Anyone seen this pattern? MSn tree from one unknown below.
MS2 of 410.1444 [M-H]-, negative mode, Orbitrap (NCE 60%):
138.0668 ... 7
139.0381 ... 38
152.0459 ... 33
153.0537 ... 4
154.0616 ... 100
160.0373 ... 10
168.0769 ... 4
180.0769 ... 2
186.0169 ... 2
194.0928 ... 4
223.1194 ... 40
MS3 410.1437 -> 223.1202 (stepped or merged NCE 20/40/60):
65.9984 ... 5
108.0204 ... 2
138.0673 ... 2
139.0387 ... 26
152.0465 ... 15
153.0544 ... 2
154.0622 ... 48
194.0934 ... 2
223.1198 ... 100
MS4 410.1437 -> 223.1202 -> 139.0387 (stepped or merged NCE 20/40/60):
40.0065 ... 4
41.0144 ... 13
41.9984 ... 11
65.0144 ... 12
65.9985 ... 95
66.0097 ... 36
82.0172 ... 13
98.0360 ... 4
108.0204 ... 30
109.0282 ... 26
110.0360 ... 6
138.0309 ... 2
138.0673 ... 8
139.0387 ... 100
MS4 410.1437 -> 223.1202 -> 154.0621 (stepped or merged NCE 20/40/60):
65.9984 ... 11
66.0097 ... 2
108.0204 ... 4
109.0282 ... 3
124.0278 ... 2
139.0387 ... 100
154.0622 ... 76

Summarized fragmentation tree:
C18H19F3N5O3- -(C8H4F3NO)-> C10H15N4O2- -(C5H10N)-> C5H5N3O2-
C18H19F3N5O3- -(C8H4F3NO)-> C10H15N4O2- -(C4H7N)-> C6H8N3O2-
FORMULA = C18H20F3N5O3
SMILES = COc1cc(N2CCN(C(=O)Nc3cccc(C(F)(F)F)c3)CC2)nc(OC)n1
